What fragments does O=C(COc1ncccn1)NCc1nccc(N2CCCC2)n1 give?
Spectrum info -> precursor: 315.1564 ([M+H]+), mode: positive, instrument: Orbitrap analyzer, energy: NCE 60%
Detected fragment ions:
big peaks (30-100%): [177.1135 [C9H13N4+],189.1135 [C10H13N4+],219.1241 [C11H15N4O+]]
mid-size peaks (5-30%): [70.0650 [C4H8N+],97.0396 [C4H5N2O+],109.0395 [C5H5N2O+],147.0665 [C7H7N4+],150.1025 [C8H12N3+],163.1103 [C9H13N3+],179.1291 [C9H15N4+],191.1291 [C10H15N4+]]
small peaks (0-5%): [82.0287,135.0665 [C6H7N4+],137.0345 [C6H5N2O2+],150.0661 [C7H8N3O+],162.1026 [C9H12N3+],164.1182 [C9H14N3+],177.0772 [C8H9N4O+],201.1136 [C11H13N4+],217.1085 [C11H13N4O+]]
